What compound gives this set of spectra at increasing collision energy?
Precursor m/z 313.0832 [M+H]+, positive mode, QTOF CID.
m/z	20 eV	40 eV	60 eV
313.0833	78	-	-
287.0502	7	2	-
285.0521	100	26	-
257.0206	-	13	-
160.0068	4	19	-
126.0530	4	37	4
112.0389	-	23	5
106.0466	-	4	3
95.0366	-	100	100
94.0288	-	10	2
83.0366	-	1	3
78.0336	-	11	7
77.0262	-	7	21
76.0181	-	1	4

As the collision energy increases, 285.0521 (C9H12F3N2O3S+) gives way to 95.0366 (C5H5NO+) as the dominant ion.
Question: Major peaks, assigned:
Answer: 285.0521 C9H12F3N2O3S+; 257.0206 C7H8F3N2O3S+; 160.0068 C5H6NO3S+; 126.0530 C4H7F3N+; 95.0366 C5H5NO+; 78.0336 C5H4N+; 77.0262 C5H3N+
Question: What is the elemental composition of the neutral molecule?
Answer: C11H15F3N2O3S
Question: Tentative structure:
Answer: CCOc1ccc(S(=O)(=O)N(CC)CC(F)(F)F)cn1
